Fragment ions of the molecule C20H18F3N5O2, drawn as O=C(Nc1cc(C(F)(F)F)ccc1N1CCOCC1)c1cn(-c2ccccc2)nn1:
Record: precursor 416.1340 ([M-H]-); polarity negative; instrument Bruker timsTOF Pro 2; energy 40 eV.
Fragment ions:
116.051 ... 100
131.037 ... 8
131.040 ... 4
176.031 ... 16
185.033 ... 59
197.089 ... 5
198.038 ... 7
198.043 ... 6
199.048 ... 26
199.055 ... 4
200.033 ... 43
211.048 ... 6
213.064 ... 37
217.095 ... 5
245.093 ... 11
269.092 ... 31
291.082 ... 4
300.076 ... 47
302.072 ... 6
314.091 ... 4
